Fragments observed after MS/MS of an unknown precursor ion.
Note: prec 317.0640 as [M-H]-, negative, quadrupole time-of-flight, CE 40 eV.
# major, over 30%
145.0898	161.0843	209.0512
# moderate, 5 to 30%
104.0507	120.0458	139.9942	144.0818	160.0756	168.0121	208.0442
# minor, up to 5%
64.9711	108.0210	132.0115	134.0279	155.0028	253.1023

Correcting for [M-H]-, the parent compound comes out at 317.0640 + 1.0073 = 318.0713 Da.
Formula: C12H18N2O4S2, +1.5 ppm, RDBE 5 (one of 81 candidates at 10 ppm).
Product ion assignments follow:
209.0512 C10H11NO2S-, loss of C2H6NO2S
208.0442 C10H10NO2S-, loss of C2H7NO2S
168.0121 C7H6NO2S-, loss of C5H11NO2S
139.9942 C6H4O2S-, loss of C6H13N2O2S
132.0115 C4H6NO2S-, loss of C8H11NO2S
64.9711 HO2S-, loss of C12H16N2O2S
Output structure c1(S(=O)(=O)NCC2CC2)ccc(S(=O)(=O)N(C)C)cc1, formula C12H18N2O4S2.
